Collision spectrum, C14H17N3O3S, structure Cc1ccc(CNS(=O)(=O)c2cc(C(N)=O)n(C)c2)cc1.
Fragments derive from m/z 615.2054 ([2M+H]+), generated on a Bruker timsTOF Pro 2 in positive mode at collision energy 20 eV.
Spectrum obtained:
peak_mz = [105.071, 199.123, 216.042, 248.076, 265.099]
ab = [95, 7, 4, 3, 100]
Collision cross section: 237.6
